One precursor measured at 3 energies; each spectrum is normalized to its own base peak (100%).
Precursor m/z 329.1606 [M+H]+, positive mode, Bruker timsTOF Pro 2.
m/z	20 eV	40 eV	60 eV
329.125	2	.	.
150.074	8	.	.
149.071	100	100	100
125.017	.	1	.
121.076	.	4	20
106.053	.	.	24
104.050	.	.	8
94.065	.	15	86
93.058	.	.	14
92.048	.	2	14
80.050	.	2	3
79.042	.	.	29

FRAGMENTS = 149.071 C8H9N2O+, 121.076 C7H9N2+, 106.053 C6H6N2+, 94.065 C6H8N+, 93.058 C6H7N+, 92.048 C6H6N+, 79.042 C5H5N+
FORMULA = C17H20N4O3
SMILES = COc1ccc(NC(C)=O)c(NC(=O)c2ccc(N(C)C)nc2)c1
NAME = 6-(dimethylamino)-N-(2-acetamido-5-methoxyphenyl)pyridine-3-carboxamide
